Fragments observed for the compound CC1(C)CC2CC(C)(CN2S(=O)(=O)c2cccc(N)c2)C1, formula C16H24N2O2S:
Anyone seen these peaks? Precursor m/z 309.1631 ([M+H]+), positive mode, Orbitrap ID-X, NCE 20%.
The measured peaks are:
309.1633 / 100 "C16H25N2O2S+"; 185.0380 / 70 "C7H9N2O2S+"; 156.0114 / 17 "C6H6NO2S+"; 137.1325 / 76 "C10H17+"; 106.0651 / 4; 95.0855 / 8 "C7H11+"; 92.0497 / 3 "C6H6N+"; 81.0698 / 14 "C6H9+"
